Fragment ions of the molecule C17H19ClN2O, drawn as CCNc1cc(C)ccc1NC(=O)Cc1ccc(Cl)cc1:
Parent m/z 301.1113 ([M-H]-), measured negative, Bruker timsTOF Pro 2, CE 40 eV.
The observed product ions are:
s above 30% of base peak at m/z 121.0773	125.0164	131.0617	147.0568	150.9953	175.0879.
m 5-30% at m/z 146.0468	149.1077.
